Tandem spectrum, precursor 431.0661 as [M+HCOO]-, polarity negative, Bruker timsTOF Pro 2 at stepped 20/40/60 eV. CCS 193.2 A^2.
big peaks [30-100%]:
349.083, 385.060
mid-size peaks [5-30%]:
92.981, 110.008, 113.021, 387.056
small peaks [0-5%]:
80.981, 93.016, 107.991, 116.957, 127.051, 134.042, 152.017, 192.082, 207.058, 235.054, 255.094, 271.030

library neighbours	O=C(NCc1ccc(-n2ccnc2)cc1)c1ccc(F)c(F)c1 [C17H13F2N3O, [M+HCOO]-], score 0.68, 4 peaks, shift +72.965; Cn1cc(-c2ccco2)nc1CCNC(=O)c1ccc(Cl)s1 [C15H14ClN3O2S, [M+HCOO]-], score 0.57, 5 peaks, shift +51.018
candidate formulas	C20H10F4N2O2 (+0.1 ppm), C13H18F3N2O4PS (+0.5 ppm), C15H16F2N4O2S2 (-1.0 ppm), C17H17ClF2N2O2S (+3.0 ppm), C13H20Cl2N2O7 (+8.1 ppm); 202 CHNOPSFCl formulas within 10 ppm
formula	C17H17ClF2N2O2S
fragments	385.060 C17H16ClF2N2O2S-; 349.083 C17H15F2N2O2S-; 92.981 C5HS-
groups	amide, tertiary amine, benzene ring, morpholine, thiophene, aryl fluoride, aryl chloride
smiles	O=C(CN1CCOC(c2ccc(F)cc2F)C1)NCc1ccc(Cl)s1
